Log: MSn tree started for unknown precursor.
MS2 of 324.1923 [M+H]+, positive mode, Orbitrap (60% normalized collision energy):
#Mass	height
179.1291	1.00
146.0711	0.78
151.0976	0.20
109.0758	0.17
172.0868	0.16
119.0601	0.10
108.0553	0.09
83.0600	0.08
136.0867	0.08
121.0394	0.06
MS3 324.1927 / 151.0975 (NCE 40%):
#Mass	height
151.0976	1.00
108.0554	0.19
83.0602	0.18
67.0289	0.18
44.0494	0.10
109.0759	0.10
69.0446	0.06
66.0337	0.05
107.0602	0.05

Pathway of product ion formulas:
C17H22N7+, minus C10H11N3 gives C7H11N4+
Formula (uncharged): C17H21N7. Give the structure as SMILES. CCNc1cc(C)nc(N2CCN(c3cc(C#N)ccn3)CC2)n1.
